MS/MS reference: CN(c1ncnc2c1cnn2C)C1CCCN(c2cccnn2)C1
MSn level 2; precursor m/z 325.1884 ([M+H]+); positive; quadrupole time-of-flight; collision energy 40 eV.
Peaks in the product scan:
Tall [above 30% of base peak]: 162.1031; 108.0562
Medium [5-30%]: 188.0935; 134.0717; 325.1897; 230.1404; 164.0937; 120.0562
